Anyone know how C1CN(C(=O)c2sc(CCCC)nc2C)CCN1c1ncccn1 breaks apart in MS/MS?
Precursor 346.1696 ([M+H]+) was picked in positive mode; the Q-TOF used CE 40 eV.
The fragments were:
70.996 36
84.081 30
101.043 43
122.072 47 C6H8N3+
148.088 48 C8H10N3+
149.083 36 C7H9N4+
154.069 528 C8H12NS+
156.085 24 C8H14NS+
182.064 999 C9H12NOS+
191.093 33 C9H11N4O+
225.106 58 C11H17N2OS+
